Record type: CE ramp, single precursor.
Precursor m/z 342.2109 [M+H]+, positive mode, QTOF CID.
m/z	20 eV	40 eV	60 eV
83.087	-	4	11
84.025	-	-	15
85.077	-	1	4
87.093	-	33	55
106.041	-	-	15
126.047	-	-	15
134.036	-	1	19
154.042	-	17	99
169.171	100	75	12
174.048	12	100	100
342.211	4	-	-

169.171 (C10H21N2+) dominates at low energy and 174.048 (C6H6F2N3O+) at high energy.
- Give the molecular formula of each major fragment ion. 174.048 C6H6F2N3O+, 169.171 C10H21N2+, 154.042 C6H5FN3O+, 134.036 C6H4N3O+, 87.093 C4H11N2+, 83.087 C6H11+
- Proposed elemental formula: C16H25F2N5O
- Which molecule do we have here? 4-cyclohexyl-N-[1-(2,2-difluoroethyl)-1H-pyrazol-3-yl]piperazine-1-carboxamide
- Best-matching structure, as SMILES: O=C(Nc1ccn(CC(F)F)n1)N1CCN(C2CCCCC2)CC1
